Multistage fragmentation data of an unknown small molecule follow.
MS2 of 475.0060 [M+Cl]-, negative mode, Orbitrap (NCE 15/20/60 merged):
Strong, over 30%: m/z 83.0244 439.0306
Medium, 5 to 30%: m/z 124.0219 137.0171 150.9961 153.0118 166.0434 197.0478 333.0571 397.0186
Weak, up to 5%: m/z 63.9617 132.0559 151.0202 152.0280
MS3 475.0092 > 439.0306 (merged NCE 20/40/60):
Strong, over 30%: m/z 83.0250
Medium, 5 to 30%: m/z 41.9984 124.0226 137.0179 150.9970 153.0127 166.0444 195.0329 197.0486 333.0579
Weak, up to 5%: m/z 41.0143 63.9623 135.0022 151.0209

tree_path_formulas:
C17H17Cl2N4O4S2- -(ClH)-> C17H16ClN4O4S2-
Empirical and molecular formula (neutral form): C17H17ClN4O4S2
Give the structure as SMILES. Cc1nc(-c2cc(S(=O)(=O)NCC(=O)NCc3ccccc3Cl)c(C)s2)no1
Identify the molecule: N-[(2-CHLOROPHENYL)METHYL]-2-[2-METHYL-5-(5-METHYL-1,2,4-OXADIAZOL-3-YL)THIOPHENE-3-SULFONAMIDO]ACETAMIDE
